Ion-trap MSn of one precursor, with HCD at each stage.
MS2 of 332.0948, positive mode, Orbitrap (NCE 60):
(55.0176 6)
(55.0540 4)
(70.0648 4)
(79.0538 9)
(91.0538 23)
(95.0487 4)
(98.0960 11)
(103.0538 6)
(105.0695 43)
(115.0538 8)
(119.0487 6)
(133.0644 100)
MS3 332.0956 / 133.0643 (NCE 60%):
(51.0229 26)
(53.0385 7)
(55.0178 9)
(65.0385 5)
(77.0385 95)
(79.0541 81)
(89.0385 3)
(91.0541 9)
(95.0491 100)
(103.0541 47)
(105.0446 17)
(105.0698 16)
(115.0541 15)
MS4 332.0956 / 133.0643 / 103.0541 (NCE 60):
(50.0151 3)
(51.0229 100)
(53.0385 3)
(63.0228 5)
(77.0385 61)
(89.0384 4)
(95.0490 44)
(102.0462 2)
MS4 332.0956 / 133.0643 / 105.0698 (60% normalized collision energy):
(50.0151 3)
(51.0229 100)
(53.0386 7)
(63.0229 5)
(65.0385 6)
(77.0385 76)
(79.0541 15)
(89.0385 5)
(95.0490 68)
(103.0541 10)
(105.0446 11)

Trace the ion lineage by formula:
C17H18NO4S+, minus C8H9NO3S gives C9H9O+, minus CH2O gives C8H7+
C17H18NO4S+, minus C8H9NO3S gives C9H9O+, minus CO gives C8H9+
- Adduct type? [M+H]+
- Elemental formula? C17H17NO4S
- Putative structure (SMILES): c1cccc2c1CCOC2CC(=O)NS(=O)(=O)c1ccccc1
